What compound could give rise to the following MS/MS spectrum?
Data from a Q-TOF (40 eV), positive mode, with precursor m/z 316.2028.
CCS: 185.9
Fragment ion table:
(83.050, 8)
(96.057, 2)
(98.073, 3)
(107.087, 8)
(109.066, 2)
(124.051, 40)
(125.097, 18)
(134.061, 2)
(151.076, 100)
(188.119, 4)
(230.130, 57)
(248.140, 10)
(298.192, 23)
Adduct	[M+H]+
Neutral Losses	H2O (water) to 298.192
Formula	C18H25N3O2
Groups	amide; furan; pyrazole
Smiles	Cc1oc(C(C)C)cc1C(=O)Nc1cc(C)n(C(C)C2CC2)n1
Name	N-[1-(1-cyclopropylethyl)-5-methyl-1H-pyrazol-3-yl]-2-methyl-5-(propan-2-yl)furan-3-carboxamide
